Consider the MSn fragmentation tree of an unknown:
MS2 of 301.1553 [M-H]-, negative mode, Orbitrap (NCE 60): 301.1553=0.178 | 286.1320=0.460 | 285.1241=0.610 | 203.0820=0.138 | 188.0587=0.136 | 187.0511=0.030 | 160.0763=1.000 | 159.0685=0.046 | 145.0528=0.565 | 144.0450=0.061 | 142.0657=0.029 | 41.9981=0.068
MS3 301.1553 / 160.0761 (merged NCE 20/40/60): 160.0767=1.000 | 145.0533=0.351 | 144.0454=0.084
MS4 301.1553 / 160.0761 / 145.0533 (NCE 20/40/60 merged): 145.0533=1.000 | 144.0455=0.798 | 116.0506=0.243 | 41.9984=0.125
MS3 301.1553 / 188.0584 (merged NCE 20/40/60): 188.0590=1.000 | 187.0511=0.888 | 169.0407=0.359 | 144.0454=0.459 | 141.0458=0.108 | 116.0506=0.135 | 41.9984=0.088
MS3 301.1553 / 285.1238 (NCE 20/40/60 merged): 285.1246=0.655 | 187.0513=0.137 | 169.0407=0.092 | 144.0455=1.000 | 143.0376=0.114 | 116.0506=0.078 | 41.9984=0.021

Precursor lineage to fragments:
C17H21N2O3-, minus C7H11NO2 gives C10H10NO-, minus CH3 gives C9H7NO-
C17H21N2O3-, minus C7H13O gives C10H8N2O2-
C17H21N2O3-, minus CH4 gives C16H17N2O3-
Proposed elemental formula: C17H22N2O3
Annotated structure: CC1(C)C(=O)Nc2ccc(C(=O)NC3CCC(O)CC3)cc21
